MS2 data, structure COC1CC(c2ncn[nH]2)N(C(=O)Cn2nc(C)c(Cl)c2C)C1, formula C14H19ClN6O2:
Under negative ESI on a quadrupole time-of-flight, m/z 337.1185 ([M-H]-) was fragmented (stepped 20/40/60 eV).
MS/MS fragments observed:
(93.020 5) (108.056 9) (118.041 2) (129.022 4) (133.052 6) (135.067 23) (167.094 100) (305.092 6) (337.118 52)
Ion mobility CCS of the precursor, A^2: 193.0
